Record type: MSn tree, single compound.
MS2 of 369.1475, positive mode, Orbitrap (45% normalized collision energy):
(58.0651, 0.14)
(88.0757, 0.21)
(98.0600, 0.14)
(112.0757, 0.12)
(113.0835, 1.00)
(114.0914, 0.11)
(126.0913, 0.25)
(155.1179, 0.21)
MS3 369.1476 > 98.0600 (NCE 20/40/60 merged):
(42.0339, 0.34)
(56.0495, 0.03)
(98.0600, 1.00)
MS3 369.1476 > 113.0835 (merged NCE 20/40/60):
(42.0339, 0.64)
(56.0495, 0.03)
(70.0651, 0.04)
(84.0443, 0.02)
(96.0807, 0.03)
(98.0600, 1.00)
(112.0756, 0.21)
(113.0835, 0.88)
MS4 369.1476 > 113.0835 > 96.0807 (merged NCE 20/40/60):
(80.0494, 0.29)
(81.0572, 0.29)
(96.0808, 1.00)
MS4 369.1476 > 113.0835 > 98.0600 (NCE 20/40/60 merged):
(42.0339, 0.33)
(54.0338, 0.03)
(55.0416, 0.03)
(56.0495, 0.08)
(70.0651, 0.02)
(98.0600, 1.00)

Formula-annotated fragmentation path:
C17H25N2O5S+ -(C12H17NO4S)-> C5H8NO+
C17H25N2O5S+ -(C11H14NO4S)-> C6H11NO+ -(HO)-> C6H10N+
C17H25N2O5S+ -(C11H14NO4S)-> C6H11NO+ -(CH3)-> C5H8NO+
adduct	[M+H]+
formula	C17H24N2O5S
smiles	Cc1cc(S(=O)(=O)N2CCC3OCCN(C)C3C2)cc(C(=O)O)c1C
